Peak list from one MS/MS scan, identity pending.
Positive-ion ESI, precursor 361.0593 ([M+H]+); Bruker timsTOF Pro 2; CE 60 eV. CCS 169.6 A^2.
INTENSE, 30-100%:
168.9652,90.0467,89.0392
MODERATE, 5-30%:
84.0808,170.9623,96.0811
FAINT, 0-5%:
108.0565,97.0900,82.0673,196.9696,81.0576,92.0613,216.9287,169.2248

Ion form [M+H]+; neutral M computed as 361.0593 - 1.0073 = 360.0520.
Elemental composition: C14H21BrN2O2S, +3.6 ppm, RDBE 5.
Annotated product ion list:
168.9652 C7H6Br+, loss of C7H16N2O2S
96.0811 C6H10N+, loss of C8H12BrNO2S
90.0467 C7H6+, loss of C7H16BrN2O2S
89.0392 C7H5+, loss of C7H17BrN2O2S
84.0808 C5H10N+, loss of C9H12BrNO2S; tetrahydropyridinium (piperidine type)
The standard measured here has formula C14H21BrN2O2S and structure CNCC1CCN(S(=O)(=O)c2cc(C)ccc2Br)CC1.
